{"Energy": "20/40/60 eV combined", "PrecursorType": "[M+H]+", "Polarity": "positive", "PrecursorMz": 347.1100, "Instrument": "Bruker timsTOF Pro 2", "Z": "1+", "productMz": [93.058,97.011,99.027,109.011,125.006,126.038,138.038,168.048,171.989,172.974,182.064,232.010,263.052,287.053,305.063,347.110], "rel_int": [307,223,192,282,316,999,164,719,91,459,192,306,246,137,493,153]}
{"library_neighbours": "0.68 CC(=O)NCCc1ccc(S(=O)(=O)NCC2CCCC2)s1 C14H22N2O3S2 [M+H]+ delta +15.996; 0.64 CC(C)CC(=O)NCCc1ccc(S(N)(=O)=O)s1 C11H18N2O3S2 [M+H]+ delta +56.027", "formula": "C14H22N2O4S2", "precursor_ion": "C14H23N2O4S2+", "fragments": "305.063 C11H17N2O4S2+, 168.048 C8H10NOS+, 126.038 C6H8NS+", "smiles": "CC(=O)NCCc1ccc(S(=O)(=O)N2CC(OC(C)C)C2)s1"}
